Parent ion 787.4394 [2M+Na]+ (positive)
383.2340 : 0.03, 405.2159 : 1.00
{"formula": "C23H30N2O3", "fragments": "405.2159 C23H30N2NaO3+", "rdbe": "10", "instrument": "Bruker timsTOF Pro 2", "collision_energy": "20 eV", "ccs": "268.9"}
